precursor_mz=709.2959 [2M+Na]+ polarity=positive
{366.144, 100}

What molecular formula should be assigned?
C18H21N3O4
Instrument:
Bruker timsTOF Pro 2
Which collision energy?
stepped 20/40/60 eV
CCS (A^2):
249.5
